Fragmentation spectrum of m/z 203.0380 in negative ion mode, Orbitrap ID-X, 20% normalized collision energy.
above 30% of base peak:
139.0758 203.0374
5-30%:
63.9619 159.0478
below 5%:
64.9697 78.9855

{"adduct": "[M-H]-", "formula": "C8H12O4S", "smiles": "O=C(O)C12CCC(C1)S(=O)(=O)CC2"}
